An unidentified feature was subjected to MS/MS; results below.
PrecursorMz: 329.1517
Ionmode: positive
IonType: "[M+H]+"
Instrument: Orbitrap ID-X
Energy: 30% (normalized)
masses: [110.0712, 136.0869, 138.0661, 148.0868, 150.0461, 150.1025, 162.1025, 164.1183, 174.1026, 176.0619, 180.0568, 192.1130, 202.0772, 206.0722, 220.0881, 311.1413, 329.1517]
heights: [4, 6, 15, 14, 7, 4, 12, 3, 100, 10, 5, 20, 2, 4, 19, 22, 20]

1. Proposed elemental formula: C16H17FN6O
2. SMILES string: N#Cc1cnc(NCC2CCC(c3nc(C4CC4)n[nH]3)O2)c(F)c1
